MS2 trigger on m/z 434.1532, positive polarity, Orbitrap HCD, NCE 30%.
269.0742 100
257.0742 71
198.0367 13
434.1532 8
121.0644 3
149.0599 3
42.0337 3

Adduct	[M+H]+
Candidate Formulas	C24H23N3O3S (-0.2 ppm), C19H24ClN7OS (+1.8 ppm), C11H22F3N9O4S (-1.9 ppm), C21H24FN3O4S (-2.8 ppm); 99 CHNOPSFCl formulas within 5 ppm
Formula	C24H23N3O3S
Smiles	CCN1C(=O)c2cccnc2Sc2cc(CNC(=O)COc3cccc(C)c3)ccc21
Name	N-[(6-ETHYL-5-OXO-5,6-DIHYDROPYRIDO[2,3-B][1,5]BENZOTHIAZEPIN-9-YL)METHYL]-2-(3-METHYLPHENOXY)ACETAMIDE
